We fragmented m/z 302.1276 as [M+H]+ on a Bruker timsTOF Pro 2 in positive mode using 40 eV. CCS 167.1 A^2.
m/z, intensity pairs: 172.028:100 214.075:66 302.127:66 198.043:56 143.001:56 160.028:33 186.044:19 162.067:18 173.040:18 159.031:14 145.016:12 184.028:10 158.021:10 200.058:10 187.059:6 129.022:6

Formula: C13H20ClN3O3
Rdbe: 5
Smiles: COCC1CN(c2nc(OC)ncc2Cl)CC(C)(C)O1
